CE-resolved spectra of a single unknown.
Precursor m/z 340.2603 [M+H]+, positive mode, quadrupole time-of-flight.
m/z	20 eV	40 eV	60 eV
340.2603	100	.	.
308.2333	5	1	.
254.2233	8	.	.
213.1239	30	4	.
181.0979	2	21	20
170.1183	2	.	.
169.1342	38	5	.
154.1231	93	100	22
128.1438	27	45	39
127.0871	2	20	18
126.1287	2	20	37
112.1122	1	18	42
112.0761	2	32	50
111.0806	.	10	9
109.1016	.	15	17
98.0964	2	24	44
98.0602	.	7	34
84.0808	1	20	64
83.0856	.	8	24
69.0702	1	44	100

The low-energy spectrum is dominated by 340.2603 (C18H34N3O3+), the high-energy spectrum by 69.0702 (C5H9+).
Base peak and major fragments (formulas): 213.1239 C10H17N2O3+, 181.0979 C9H13N2O2+, 169.1342 C9H17N2O+, 154.1231 C9H16NO+, 128.1438 C8H18N+, 127.0871 C6H11N2O+, 126.1287 C8H16N+, 112.1122 C7H14N+
From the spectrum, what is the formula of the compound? C18H33N3O3
SMILES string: COCCC(=O)N1CCC(NC(=O)N2CCC(C)CC(C)C2)CC1
